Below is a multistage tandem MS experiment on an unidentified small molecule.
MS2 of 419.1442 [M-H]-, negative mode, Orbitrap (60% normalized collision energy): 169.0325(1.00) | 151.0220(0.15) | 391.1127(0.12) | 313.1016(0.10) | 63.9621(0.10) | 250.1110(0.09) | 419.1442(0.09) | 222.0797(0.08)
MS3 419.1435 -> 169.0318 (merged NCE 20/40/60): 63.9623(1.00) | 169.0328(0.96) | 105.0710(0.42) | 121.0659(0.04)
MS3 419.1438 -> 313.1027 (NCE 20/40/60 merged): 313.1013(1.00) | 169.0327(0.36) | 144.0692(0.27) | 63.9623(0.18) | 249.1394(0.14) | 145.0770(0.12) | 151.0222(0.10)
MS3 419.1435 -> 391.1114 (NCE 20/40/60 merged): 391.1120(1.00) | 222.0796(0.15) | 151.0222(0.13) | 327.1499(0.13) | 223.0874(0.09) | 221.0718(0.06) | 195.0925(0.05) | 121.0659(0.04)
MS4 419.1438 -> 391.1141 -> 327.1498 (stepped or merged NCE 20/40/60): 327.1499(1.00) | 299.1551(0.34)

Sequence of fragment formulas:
C24H23N2O3S- -(C16H14N2O)-> C8H9O2S-
C24H23N2O3S- -(C7H6O)-> C17H17N2O2S-
C24H23N2O3S- -(C2H4)-> C22H19N2O3S-
- Which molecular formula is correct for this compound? C24H24N2O3S
- Substance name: N-(1-benzoyl-1,2,3,4-tetrahydroquinolin-6-yl)-2,5-dimethylbenzene-1-sulfonamide
- Assigned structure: Cc1ccc(C)c(S(=O)(=O)Nc2ccc3c(c2)CCCN3C(=O)c2ccccc2)c1
